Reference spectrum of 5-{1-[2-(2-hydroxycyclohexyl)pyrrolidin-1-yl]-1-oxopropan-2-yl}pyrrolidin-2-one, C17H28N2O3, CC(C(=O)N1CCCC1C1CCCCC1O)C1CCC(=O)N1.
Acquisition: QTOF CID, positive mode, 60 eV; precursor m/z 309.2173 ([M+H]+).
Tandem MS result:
67.054	143	C5H7+
70.065	111	C4H8N+
77.038	261	C6H5+
79.054	300	C6H7+
81.069	103	C6H9+
84.044	999	C4H6NO+
85.040	33
89.040	90
91.054	281	C7H7+
93.072	119	C7H9+
152.143	196	C10H18N+
CCS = 174.0
